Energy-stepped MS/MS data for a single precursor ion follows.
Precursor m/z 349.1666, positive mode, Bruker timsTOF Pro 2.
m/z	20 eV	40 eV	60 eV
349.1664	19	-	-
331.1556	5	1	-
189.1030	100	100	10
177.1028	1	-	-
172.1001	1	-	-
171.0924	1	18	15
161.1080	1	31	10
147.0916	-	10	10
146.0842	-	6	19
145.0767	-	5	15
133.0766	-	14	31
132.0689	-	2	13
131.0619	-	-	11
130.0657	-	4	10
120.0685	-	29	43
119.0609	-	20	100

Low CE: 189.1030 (C11H13N2O+) most intense. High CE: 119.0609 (C7H7N2+) most intense.
Question: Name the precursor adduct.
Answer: [M+H]+
Question: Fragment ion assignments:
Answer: 189.1030 C11H13N2O+, 171.0924 C11H11N2+, 161.1080 C10H13N2+, 147.0916 C9H11N2+, 146.0842 C9H10N2+, 145.0767 C9H9N2+, 133.0766 C8H9N2+, 132.0689 C8H8N2+
Question: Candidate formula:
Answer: C20H20N4O2
Question: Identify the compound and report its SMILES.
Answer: Cc1cccc(-c2noc(CNc3ccccc3N3CCCC3=O)n2)c1
